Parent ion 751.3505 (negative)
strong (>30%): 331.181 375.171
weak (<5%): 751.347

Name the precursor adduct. [2M-H]-. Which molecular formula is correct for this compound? C23H24N2O3. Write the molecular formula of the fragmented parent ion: C46H47N4O6-. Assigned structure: Cc1ccc2c(CC(=O)N3CCC(C(=O)O)(c4ccccc4)CC3)c[nH]c2c1. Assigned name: 1-[2-(6-methyl-1H-indol-3-yl)acetyl]-4-phenylpiperidine-4-carboxylic acid. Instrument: Bruker timsTOF Pro 2. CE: 20 eV. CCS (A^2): 270.7.
